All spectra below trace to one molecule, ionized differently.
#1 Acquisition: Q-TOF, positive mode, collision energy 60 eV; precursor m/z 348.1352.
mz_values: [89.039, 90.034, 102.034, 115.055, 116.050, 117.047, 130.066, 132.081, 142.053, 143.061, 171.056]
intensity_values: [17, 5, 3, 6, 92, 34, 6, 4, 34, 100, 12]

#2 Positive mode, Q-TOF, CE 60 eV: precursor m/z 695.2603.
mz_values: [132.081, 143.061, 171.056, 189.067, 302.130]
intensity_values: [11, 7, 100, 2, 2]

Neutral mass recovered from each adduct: 347.1279 from 348.1352 as [M+H]+; 347.1265 from 695.2603 as [2M+H]+.
Question: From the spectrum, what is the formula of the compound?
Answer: C20H17N3O3
Question: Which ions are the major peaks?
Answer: from the [M+H]+ precursor, 171.056 C10H7N2O+, 143.061 C9H7N2+, 142.053 C9H6N2+, 116.050 C8H6N+, 89.039 C7H5+
Question: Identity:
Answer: 2-[3-(1H-pyrazol-1-yl)benzoyl]-1,2,3,4-tetrahydroisoquinoline-3-carboxylic acid
Question: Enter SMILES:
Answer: c1ccc2c(c1)CC(C(=O)O)N(C(=O)c1cccc(-n3cccn3)c1)C2
